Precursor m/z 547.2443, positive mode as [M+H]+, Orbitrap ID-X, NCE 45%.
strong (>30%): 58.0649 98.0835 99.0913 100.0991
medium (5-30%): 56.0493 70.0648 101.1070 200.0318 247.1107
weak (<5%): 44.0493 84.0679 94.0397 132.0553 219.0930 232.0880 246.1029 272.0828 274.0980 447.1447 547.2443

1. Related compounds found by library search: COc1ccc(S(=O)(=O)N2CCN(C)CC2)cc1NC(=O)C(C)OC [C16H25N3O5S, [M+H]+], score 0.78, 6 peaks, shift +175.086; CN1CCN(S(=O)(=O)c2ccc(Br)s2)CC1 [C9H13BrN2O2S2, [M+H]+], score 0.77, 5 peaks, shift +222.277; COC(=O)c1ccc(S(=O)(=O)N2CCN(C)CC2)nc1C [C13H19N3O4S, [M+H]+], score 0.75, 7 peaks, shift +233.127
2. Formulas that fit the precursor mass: C31H34N2O7 (+0.8 ppm), C24H40ClFN6OS2 (-1.3 ppm), C30H29F3N6O (+2.8 ppm), C23H39Cl2F3N4O3 (+3.5 ppm), C30H37F3N2S2 (+3.7 ppm); 204 CHNOPSFCl formulas within 5 ppm
3. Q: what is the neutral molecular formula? C30H29F3N6O
4. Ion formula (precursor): C30H30F3N6O+
5. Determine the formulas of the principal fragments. 100.0991 C5H12N2+; 99.0913 C5H11N2+; 98.0835 C5H10N2+; 70.0648 C4H8N+; 58.0649 C3H8N+
6. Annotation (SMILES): c1cc(CC)c(C#Cc2cnc3ccnn3c2)cc1C(=O)Nc1cc(CN2CCN(C)CC2)cc(C(F)(F)F)c1
